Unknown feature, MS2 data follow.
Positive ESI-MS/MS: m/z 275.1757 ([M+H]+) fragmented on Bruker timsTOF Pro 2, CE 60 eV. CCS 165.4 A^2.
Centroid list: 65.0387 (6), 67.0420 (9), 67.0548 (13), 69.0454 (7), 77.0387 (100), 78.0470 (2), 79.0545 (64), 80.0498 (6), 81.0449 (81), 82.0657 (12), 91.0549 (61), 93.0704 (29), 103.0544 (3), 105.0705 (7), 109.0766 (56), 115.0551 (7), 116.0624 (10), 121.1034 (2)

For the [M+H]+ case the neutral comes to 275.1757 - 1.0073 = 274.1684 Da.
Candidates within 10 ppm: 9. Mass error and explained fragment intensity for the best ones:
C16H22N2O2 +1.1 ppm, 99%
C9H22N8S -1.4 ppm, 95%
C9H19FN8O +6.7 ppm, 98%
Rather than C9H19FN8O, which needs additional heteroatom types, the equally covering C16H22N2O2 is selected (+1.1 ppm, RDBE 7).
What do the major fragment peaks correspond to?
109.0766 C6H9N2+, loss of C10H14O2
93.0704 C7H9+, loss of C9H14N2O2
91.0549 C7H7+, loss of C9H16N2O2
81.0449 C4H5N2+, loss of C12H18O2
79.0545 C6H7+, loss of C10H16N2O2
77.0387 C6H5+, loss of C10H18N2O2
67.0548 C5H7+, loss of C11H16N2O2
Product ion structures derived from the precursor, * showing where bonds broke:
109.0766 *n1cc(C2CC2)cn1
Compound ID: 6-(4-cyclopropyl-1H-pyrazol-1-yl)spiro[3.5]nonane-6-carboxylic acid; molecular formula C16H22N2O2; SMILES O=C(O)C1(n2cc(C3CC3)cn2)CCCC2(CCC2)C1
